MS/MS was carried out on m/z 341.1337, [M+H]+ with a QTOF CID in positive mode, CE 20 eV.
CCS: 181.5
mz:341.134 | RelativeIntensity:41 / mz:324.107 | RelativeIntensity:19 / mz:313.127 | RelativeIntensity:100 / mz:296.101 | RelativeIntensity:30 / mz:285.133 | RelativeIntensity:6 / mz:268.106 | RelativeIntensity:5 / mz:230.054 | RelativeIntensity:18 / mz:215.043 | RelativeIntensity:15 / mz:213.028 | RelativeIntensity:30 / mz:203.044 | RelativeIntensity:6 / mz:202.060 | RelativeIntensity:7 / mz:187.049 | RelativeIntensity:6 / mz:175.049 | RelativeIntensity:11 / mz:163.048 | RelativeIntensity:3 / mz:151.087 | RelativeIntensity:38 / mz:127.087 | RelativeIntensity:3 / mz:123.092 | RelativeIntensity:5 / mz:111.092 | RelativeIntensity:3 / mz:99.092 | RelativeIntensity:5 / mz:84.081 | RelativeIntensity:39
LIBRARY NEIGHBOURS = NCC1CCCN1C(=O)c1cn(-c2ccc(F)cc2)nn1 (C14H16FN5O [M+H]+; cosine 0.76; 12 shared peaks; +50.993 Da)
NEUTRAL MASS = 340.1259
FORMULA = C14H15F3N6O
PRECURSOR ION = C14H16F3N6O+
DIAGNOSTIC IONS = 84.081 = tetrahydropyridinium (piperidine type)
GROUPS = amide; primary amine; pyridine; piperidine; trifluoromethyl
SMILES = NC1CCCN(C(=O)c2cn(-c3ccc(C(F)(F)F)cn3)nn2)C1
